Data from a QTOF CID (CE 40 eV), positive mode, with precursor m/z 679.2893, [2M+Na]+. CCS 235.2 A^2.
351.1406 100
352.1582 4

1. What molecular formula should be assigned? C15H19F3N4O
2. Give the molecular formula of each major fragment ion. 351.1406 C15H19F3N4NaO+
